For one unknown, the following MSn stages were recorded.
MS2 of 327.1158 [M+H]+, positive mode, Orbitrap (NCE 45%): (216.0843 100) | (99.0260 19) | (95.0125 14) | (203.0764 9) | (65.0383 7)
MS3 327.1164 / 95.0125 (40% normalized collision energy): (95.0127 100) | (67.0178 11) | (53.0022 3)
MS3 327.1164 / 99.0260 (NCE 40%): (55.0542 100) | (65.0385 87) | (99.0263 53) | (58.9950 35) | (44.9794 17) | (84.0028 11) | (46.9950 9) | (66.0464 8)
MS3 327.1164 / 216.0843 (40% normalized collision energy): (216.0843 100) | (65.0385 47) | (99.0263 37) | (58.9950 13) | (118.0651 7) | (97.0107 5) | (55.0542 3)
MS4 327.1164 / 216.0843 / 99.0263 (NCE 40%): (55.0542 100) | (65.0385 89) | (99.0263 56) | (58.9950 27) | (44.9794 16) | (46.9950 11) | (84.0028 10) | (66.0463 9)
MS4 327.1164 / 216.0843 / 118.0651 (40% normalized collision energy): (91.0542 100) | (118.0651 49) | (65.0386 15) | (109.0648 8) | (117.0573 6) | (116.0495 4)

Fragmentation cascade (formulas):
C18H19N2O2S+, minus C13H16N2S gives C5H3O2+
C18H19N2O2S+, minus C5H5NO2 gives C13H14NS+
FORMULA: C18H18N2O2S
SMILES: Cc1cccc(-c2nc(C)c(CCNC(=O)c3ccco3)s2)c1
